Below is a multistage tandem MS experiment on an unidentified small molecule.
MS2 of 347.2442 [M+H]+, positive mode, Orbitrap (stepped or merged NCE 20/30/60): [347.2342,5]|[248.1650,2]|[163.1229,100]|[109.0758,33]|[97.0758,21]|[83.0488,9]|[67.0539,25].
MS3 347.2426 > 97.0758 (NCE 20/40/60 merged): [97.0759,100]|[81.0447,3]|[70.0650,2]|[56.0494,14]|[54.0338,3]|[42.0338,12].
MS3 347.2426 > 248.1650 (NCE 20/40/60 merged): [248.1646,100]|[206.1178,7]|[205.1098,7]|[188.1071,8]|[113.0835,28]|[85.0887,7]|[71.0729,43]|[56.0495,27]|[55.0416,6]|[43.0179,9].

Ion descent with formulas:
C19H31N4O2+ -(C14H22N2O2)-> C5H9N2+
1. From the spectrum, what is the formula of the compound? C19H30N4O2
2. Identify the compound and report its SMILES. Cn1cc(CN2CCN(C(=O)C3CCCO3)CC2)c(C2CCCC2)n1
3. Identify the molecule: 1-[(3-cyclopentyl-1-methyl-1H-pyrazol-4-yl)methyl]-4-(oxolane-2-carbonyl)piperazine
